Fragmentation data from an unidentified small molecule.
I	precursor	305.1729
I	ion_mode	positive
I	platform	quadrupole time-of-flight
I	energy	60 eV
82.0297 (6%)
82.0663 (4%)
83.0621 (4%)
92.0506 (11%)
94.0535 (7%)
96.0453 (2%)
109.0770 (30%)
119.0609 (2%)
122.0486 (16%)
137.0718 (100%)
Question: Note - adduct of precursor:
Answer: [M+H]+
Question: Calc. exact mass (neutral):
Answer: 304.1648
Question: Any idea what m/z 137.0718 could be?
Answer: C7H9N2O+
Question: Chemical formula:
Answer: C14H20N6O2
Question: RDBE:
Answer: 8
Question: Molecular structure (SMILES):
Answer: CCc1nn(C)cc1C(=O)NCC1CCC(c2ncn[nH]2)O1
